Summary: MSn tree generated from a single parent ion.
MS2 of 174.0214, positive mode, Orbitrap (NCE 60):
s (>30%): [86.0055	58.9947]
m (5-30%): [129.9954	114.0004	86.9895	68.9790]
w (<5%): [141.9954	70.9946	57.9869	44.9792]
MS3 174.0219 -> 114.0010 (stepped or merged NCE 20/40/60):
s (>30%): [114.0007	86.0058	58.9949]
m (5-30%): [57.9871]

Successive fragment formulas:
C6H8NO3S+ -(C2H4O2)-> C4H4NOS+
1. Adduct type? [M+H]+
2. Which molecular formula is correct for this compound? C6H7NO3S
3. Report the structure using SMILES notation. COCc1ncsc1C(=O)O
